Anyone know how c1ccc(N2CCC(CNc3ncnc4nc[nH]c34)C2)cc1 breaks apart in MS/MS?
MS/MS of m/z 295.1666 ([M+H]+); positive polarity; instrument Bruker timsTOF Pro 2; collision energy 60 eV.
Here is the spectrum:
+++ (> 30 %): 77.0388 [C6H5+] 104.0498 [C7H6N+] 106.0656 [C7H8N+] 119.0358 [C5H3N4+] 121.0508 [C5H5N4+] 144.0805 [C10H10N+] 148.0620 [C6H6N5+] 160.0622 [C7H6N5+] 174.0777 [C8H8N5+]
++ (5–30 %): 79.0546 [C6H7+] 91.0533 [C7H7+] 92.0493 [C6H6N+] 94.0405 117.0573 [C8H7N+] 118.0657 [C8H8N+] 130.0659 [C9H8N+] 132.0808 [C9H10N+] 143.0734 [C10H9N+] 145.0883 [C10H11N+] 158.0969 [C11H12N+]
